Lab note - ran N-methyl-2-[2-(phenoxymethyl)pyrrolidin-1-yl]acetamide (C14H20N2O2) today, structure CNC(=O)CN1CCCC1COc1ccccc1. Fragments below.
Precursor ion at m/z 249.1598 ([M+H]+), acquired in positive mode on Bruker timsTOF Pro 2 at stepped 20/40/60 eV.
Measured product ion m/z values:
SMALL PEAKS at m/z 79.0551,84.0816,107.0497.
MID-SIZE PEAKS at m/z 77.0394,96.0813,97.0888,155.1188,249.1608.
BIG PEAKS at m/z 190.1236.
